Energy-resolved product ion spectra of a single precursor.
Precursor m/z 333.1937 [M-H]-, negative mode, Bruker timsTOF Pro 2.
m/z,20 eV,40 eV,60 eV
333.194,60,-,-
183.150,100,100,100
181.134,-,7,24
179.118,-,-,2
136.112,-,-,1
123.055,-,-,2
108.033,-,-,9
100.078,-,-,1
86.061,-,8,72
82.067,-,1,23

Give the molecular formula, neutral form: C17H26N4O3. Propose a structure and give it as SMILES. CC(C)C(=O)NCC1CCCN(C(=O)Nc2cccn(C)c2=O)C1.
